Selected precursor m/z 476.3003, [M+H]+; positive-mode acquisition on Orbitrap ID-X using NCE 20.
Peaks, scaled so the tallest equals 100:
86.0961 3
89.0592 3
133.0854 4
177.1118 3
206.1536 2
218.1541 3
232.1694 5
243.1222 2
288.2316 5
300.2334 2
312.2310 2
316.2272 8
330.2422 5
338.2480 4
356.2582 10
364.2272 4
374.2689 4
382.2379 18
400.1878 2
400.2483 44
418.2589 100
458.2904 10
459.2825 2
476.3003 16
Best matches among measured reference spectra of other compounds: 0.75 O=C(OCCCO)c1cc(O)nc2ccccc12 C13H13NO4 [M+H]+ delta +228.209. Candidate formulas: C27H41NO6 (-0.8 ppm), C23H37F4N5O (-0.8 ppm), C22H42ClN5O4 (+1.0 ppm), C25H41ClF3N3 (-2.3 ppm), C21H42F4N3O2P (-4.3 ppm); 40 CHNOPSFCl formulas within 5 ppm. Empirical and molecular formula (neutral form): C27H41NO6. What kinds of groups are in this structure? lactone, lactam, alcohol. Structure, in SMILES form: CC1=CC2C=C(C)C(C)C3C(CC(C)C)NC(=O)C23OC(=O)CC2OC(C)(C)OC2C(O)CC1.
